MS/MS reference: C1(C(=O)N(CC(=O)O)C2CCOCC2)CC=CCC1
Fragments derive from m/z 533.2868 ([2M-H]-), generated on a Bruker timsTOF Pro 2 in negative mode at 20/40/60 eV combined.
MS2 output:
138.0922 ... 2.9%; 158.0817 ... 14.5%; 222.1497 ... 18.0%; 266.1405 ... 100.0%
Ion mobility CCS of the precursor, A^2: 232.4
